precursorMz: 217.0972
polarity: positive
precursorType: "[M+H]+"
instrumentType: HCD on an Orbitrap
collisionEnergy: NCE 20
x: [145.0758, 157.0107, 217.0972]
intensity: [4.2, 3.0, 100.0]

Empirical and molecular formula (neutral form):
C12H12N2O2
SMILES:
CC(C(=O)O)n1ccnc1-c1ccccc1
